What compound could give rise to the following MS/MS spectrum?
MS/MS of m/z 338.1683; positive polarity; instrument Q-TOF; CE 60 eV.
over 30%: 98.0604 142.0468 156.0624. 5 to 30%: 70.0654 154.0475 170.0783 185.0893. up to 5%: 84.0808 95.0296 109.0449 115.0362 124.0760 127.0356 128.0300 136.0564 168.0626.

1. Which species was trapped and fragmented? [M+H]+
2. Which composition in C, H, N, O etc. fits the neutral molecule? C17H21F2N3O2
3. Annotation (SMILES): O=C1CCCC(C(=O)N2CCCN(c3cccc(F)c3F)CC2)N1
4. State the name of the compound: 6-[4-(2,3-difluorophenyl)-1,4-diazepane-1-carbonyl]piperidin-2-one
